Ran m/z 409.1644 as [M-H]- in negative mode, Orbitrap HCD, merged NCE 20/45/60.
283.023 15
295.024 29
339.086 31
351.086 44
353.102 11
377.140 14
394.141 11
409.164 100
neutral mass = 410.1729
formula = C24H26O6
fragments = 394.141 C23H22O6-, 377.140 C23H21O5-, 351.086 C20H15O6-, 339.086 C19H15O6-, 283.023 C15H7O6-
rdbe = 12
class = Organoheterocyclic compounds / Benzopyrans
smiles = COc1c(O)cc2oc3cc4c(c(O)c3c(=O)c2c1CC=C(C)C)CCC(C)(C)O4
name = 3-isomangostin
main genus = Garcinia
